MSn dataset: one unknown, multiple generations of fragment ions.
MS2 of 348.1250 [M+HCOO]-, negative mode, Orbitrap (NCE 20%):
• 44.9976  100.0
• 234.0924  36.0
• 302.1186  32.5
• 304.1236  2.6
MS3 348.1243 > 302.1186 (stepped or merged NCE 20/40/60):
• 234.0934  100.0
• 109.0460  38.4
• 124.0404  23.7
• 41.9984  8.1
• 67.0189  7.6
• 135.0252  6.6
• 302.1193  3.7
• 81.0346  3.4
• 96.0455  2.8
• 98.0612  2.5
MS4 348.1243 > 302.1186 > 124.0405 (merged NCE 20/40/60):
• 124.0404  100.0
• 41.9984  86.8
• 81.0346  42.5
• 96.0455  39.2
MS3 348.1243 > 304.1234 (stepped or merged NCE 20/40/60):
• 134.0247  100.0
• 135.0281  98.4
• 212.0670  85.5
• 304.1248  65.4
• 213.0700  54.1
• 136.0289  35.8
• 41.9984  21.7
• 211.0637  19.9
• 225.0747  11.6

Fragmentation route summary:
C18H19FNO5- -(CH2O2)-> C17H17FNO3- -(C11H11FO)-> C6H6NO2-
formula: C17H18FNO3
smiles: O=C(Cc1ccc(F)cc1)NCC(O)(c1ccco1)C1CC1
